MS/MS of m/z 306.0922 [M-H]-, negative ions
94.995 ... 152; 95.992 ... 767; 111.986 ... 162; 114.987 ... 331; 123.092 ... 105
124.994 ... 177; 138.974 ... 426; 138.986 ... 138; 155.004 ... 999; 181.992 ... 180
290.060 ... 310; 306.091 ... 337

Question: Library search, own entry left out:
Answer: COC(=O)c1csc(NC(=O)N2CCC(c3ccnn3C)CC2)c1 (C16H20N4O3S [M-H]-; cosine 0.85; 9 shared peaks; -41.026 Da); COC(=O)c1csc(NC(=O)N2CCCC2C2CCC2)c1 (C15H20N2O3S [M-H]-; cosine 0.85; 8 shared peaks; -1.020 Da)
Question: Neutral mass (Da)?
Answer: 307.0991
Question: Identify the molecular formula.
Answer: C14H17N3O3S
Question: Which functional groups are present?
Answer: ester; amide; methoxy; thiophene; pyrazole
Question: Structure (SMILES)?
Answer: COC(=O)c1csc(NC(=O)c2cc(C(C)C)nn2C)c1
Question: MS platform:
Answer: Bruker timsTOF Pro 2
Question: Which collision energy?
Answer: 40 eV
Question: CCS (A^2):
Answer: 179.4
